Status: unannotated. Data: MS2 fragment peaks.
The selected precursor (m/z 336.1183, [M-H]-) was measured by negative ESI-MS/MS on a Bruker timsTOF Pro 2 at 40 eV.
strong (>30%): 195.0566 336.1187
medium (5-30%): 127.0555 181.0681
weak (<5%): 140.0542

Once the [M-H]- adduct is accounted for, M = 336.1183 + 1.0073 = 337.1256 Da.
Accurate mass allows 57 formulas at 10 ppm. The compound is C19H19N3OS (+2.1 ppm, 12 rings plus double bonds).
Observed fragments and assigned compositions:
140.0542 C7H10NS-, loss of C12H8N2O
127.0555 C10H7-, loss of C9H11N3OS
Which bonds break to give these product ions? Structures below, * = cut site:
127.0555 *c1cccc2ccccc12
With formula C19H19N3OS, the structure that explains the spectrum is O=C(Nc1nc(C2CCNCC2)cs1)c1cccc2ccccc12.
